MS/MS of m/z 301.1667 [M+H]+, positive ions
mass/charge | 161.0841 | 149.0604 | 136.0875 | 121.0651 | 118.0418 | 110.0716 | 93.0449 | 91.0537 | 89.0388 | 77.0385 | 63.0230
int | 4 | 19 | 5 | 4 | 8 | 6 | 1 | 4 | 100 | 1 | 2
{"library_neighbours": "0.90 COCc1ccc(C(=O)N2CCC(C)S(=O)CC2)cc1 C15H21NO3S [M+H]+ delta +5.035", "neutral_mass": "300.1586", "formula": "C16H20N4O2", "fragments": "149.0604 C9H9O2+, 118.0418 C6H4N3+, 89.0388 C7H5+", "diagnostic_ions": "91.0537 = benzyl/tropylium", "name": "4-(methoxymethyl)-N-{2-[(6-methylpyridazin-3-yl)amino]ethyl}benzamide", "smiles": "COCc1ccc(C(=O)NCCNc2ccc(C)nn2)cc1", "instrument": "Bruker timsTOF Pro 2", "collision_energy": "60 eV", "ccs": "178.0"}
